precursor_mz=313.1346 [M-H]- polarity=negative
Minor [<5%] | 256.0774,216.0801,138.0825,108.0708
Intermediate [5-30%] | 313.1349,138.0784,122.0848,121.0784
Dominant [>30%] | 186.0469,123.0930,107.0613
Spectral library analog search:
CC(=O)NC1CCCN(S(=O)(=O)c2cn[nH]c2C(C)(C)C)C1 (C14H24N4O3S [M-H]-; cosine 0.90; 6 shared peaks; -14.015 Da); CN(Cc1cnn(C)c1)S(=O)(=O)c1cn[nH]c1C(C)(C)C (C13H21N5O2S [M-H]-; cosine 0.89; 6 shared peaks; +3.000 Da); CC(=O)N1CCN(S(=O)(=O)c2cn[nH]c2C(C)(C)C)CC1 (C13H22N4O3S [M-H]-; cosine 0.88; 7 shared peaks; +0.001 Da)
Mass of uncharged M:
314.1413
State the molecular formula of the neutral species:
C13H22N4O3S
What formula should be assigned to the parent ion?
C13H21N4O3S-
Loss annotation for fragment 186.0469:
C6H11N2O
Functional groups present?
amide; sulfonamide; pyrazole
Proposed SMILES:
S(=O)(=O)(c1cn[nH]c1C(C)(C)C)N(C)CC(=O)NC1CC1
Which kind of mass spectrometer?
Bruker timsTOF Pro 2
CE:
40 eV
Collision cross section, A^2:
166.8
